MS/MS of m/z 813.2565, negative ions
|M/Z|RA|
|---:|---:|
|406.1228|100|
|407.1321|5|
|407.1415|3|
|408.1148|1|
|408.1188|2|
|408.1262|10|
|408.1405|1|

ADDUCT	[2M-H]-
NEUTRAL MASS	407.1304
FORMULA	C22H21N3O3S
INSTRUMENT	Bruker timsTOF Pro 2
COLLISION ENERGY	20 eV
CCS	273.3
